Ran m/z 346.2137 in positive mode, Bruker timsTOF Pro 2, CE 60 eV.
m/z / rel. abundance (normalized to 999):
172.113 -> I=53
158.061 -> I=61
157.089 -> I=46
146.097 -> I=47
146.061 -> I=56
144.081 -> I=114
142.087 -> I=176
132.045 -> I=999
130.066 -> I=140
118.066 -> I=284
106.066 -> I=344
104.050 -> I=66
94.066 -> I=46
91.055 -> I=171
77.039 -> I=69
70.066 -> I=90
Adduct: [M+H]+
Diagnostic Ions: 91.055 = benzyl/tropylium; 77.039 = phenyl; 70.066 = pyrrolinium (proline/pyrrolidine immonium)
Formula: C19H27N3O3
Rdbe: 8
Groups: amide; methoxy; tertiary amine; carbamate; benzene ring; piperidine; pyrrolidine
Smiles: COC(=O)N1CCCC(C(=O)Nc2ccccc2CN2CCCC2)C1
